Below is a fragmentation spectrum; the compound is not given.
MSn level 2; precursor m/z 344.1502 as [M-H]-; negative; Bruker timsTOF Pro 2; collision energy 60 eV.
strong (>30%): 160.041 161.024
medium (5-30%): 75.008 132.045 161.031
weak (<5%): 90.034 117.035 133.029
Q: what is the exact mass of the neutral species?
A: 345.1576
Q: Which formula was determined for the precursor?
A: C19H22NO5-
Q: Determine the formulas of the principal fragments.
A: 161.024 C9H5O3-, 133.029 C8H5O2-
Q: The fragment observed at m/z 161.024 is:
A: C9H5O3-
Q: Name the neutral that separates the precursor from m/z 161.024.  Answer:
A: C10H17NO2
Q: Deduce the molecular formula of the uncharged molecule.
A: C19H23NO5
Q: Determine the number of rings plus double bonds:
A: 9
Q: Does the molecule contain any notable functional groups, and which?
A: amide, alcohol, benzene ring
Q: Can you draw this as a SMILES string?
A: O=C(COc1ccc2ccc(=O)oc2c1)NCCCC1CCCC1O
